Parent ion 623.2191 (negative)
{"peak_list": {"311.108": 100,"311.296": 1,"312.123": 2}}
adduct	[2M-H]-
formula	C14H20N2O4S
instrument	Bruker timsTOF Pro 2
collision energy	20 eV
ccs	241.0
